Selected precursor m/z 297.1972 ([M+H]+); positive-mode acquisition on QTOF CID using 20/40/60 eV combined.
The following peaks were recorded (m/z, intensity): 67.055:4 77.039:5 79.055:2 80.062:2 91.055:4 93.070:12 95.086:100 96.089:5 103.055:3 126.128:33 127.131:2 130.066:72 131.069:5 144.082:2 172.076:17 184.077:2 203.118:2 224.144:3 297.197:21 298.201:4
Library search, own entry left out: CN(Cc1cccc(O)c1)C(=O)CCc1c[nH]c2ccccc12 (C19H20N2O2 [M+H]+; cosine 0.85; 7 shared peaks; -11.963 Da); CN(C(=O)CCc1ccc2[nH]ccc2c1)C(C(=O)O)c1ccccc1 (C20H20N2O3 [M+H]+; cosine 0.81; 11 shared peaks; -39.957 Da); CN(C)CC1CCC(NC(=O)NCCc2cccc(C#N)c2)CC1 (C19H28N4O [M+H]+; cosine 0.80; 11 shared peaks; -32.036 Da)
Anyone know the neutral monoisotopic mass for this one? 296.1889
Give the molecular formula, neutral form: C19H24N2O
Informative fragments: 91.055 = benzyl/tropylium; 77.039 = phenyl
What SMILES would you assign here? CN(C(=O)CCc1ccc2[nH]ccc2c1)C(C1CC1)C1CC1
